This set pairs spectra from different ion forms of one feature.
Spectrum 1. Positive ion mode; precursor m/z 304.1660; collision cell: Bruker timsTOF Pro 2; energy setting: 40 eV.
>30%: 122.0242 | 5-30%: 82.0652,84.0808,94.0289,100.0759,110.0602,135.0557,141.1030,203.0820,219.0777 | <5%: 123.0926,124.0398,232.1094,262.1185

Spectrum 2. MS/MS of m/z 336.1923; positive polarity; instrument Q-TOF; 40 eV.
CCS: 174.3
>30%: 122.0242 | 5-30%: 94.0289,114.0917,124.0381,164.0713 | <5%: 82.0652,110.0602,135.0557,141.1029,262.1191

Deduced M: 335.1849 from 304.1660 as [M+H-CH3OH]+; 335.1850 from 336.1923 as [M+H]+.
{"formula": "C17H25N3O4", "fragments": "from the [M+H-CH3OH]+ precursor, 141.1030 C7H13N2O+, 122.0242 C6H4NO2+, 110.0602 C6H8NO+, 100.0759 C5H10NO+, 94.0289 C5H4NO+", "smiles": "CNC(=O)C1(COC)CCCN1C(=O)c1cccnc1OC(C)C", "name": "2-(methoxymethyl)-N-methyl-1-[2-(propan-2-yloxy)pyridine-3-carbonyl]pyrrolidine-2-carboxamide"}
